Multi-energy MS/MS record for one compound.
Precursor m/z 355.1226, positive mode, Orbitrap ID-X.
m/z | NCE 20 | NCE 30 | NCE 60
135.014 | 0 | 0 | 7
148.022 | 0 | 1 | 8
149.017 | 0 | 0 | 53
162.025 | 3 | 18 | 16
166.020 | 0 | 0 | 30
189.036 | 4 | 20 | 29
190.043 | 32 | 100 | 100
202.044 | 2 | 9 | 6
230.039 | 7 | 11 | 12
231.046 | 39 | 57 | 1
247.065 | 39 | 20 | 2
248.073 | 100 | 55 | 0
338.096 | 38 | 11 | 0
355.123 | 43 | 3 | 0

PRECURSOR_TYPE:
[M+H]+
Major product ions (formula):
338.096 C18H16N3O2S+, 247.065 C11H11N4OS+, 230.039 C11H8N3OS+, 190.043 C9H8N3S+
Predicted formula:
C18H18N4O2S
Exam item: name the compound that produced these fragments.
A2ti-2
Assigned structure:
Cc1ccccc1OCc1nnc(SCC(N)=O)n1-c1ccccc1
